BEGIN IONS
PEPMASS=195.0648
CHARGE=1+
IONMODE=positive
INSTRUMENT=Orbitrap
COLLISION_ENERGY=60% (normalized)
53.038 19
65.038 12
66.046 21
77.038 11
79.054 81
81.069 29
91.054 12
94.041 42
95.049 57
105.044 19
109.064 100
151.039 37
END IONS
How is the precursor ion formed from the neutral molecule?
[M+H]+
Exact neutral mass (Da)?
194.0579
Possible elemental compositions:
C8H12F2OS (-0.9 ppm), C10H10O4 (-2.0 ppm), C5H11ClN4O2 (+2.4 ppm)
Give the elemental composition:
C10H10O4
Main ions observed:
151.039 C8H7O3+, 109.064 C7H9O+, 95.049 C6H7O+, 94.041 C6H6O+, 79.054 C6H7+
Structurally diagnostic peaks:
91.054 = benzyl/tropylium; 77.038 = phenyl
Which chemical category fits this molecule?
Organoheterocyclic compounds / Isocoumarans
Output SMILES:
c1(OC)cc(OC)cc2c1C(=O)OC2
Best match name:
5,7-Dimethoxyphthalide
Organisms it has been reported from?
Helichrysum italicum
